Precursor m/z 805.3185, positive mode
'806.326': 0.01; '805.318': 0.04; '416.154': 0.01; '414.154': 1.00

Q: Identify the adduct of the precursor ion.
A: [2M+Na]+
Q: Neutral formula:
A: C21H21N5O3
Q: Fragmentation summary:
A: 414.154 C21H21N5NaO3+
Q: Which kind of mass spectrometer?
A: Bruker timsTOF Pro 2
Q: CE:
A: 20 eV
Q: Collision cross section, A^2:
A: 279.0
